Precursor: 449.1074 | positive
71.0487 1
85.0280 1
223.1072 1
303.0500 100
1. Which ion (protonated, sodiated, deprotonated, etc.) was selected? [M+H]+
2. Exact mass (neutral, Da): 448.1006
3. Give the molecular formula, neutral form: C21H20O11
4. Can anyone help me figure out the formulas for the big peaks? 303.0500 C15H11O7+
5. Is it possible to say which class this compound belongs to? Flavonoids / Flavonoid glycosides
6. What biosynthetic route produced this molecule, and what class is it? Shikimates and Phenylpropanoids; Flavonoids; Flavonols
7. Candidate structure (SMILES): CC1OC(Oc2cc(O)c3c(=O)c(O)c(-c4ccc(O)cc4)oc3c2O)C(O)C(O)C1O
8. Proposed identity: Rhodionin
9. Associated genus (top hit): Rhodiola
10. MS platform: Orbitrap ID-X
11. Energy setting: NCE 20%
